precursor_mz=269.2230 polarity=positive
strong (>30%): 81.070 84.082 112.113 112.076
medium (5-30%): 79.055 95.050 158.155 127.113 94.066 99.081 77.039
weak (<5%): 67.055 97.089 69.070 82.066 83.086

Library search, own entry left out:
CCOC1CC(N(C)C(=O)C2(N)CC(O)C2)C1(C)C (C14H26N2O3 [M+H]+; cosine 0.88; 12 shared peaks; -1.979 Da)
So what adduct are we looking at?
[M+H]+
Assigned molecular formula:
C15H28N2O2
SMILES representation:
CCOC1CC(N(C)C(=O)C2CCCC2N)C1(C)C
Which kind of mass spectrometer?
Bruker timsTOF Pro 2
CE:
40 eV
Collision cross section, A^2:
168.8
